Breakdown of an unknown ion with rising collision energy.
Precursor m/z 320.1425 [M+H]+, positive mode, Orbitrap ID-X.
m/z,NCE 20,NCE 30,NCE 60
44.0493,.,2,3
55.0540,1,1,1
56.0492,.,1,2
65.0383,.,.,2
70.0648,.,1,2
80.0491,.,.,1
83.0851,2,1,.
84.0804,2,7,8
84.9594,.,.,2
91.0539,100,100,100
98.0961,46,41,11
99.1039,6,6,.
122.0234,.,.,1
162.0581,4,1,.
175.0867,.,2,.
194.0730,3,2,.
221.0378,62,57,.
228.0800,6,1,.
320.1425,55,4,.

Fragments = 221.0378 C10H9N2O2S+; 98.0961 C6H12N+; 91.0539 C7H7+
Formula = C16H21N3O2S
Smiles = C1CCN(S(=O)(=O)c2cnn(Cc3ccccc3)c2)CC1C
